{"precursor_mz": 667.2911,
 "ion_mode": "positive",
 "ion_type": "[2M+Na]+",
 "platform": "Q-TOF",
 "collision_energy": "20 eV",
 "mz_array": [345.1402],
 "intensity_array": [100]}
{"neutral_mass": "322.1504", "formula": "C14H21F3N2O3"}
